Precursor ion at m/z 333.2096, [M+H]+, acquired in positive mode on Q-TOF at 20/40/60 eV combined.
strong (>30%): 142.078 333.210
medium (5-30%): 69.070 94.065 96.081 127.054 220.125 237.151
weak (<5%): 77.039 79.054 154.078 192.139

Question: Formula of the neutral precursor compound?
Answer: C18H25FN4O
Question: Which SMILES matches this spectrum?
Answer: CCc1ncnc(NC23CCC2CN(C(=O)C2CCCC2)C3)c1F
